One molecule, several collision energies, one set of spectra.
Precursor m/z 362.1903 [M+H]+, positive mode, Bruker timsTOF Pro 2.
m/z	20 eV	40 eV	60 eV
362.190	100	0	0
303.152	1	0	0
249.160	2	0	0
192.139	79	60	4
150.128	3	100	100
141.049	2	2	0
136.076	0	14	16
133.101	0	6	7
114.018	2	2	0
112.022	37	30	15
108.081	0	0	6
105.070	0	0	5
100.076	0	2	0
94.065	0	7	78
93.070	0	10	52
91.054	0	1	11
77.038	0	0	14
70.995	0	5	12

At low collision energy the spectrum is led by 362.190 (C19H28N3O2S+); at high energy, 150.128 (C10H16N+) takes over.
- What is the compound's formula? C19H27N3O2S
- Which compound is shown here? 3-acetamido-N-methyl-N-[(2-methyl-1,3-thiazol-4-yl)methyl]adamantane-1-carboxamide
- Which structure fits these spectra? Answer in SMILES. CC(=O)NC12CC3CC(C1)CC(C(=O)N(C)Cc1csc(C)n1)(C3)C2
